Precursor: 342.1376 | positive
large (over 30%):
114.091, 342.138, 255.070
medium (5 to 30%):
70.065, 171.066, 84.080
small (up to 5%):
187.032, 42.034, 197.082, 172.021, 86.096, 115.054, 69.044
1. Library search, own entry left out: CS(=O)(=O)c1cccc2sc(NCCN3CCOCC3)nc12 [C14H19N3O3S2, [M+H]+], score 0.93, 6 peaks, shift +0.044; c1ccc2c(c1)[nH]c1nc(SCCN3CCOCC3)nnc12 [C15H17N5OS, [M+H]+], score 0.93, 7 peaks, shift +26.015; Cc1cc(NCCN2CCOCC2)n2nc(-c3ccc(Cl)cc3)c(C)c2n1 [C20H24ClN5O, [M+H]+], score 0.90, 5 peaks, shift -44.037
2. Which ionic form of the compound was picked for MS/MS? [M+H]+
3. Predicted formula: C17H19N5OS
4. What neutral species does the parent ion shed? C4H9NO (morpholine) to 255.070
5. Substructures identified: tertiary amine; thioether; benzene ring; morpholine; pyrimidine
6. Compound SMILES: c1ccc(-c2cc(SCCN3CCOCC3)n3ncnc3n2)cc1
7. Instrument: Orbitrap ID-X
8. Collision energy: NCE 20/30/60 merged
